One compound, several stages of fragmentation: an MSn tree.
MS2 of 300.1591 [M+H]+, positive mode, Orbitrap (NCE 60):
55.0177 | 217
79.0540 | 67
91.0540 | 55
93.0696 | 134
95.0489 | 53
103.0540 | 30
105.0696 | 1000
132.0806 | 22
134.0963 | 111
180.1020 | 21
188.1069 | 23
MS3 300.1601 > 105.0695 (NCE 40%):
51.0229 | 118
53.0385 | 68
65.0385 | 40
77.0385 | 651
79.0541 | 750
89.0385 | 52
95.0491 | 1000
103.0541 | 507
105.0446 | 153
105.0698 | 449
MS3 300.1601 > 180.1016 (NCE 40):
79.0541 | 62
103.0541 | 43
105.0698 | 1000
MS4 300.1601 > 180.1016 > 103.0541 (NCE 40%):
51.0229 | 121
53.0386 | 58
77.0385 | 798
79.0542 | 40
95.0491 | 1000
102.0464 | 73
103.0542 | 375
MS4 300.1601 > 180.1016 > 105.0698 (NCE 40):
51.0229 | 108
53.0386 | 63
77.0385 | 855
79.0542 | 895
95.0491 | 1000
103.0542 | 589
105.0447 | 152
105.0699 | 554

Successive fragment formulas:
C18H22NO3+ -(C10H13NO3)-> C8H9+
C18H22NO3+ -(C8H8O)-> C10H14NO2+ -(C2H7NO2)-> C8H7+
C18H22NO3+ -(C8H8O)-> C10H14NO2+ -(C2H5NO2)-> C8H9+
What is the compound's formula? C18H21NO3. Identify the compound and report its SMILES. O=C(O)CN(CCc1ccccc1)C(=O)C1CC2C=CC1C2.
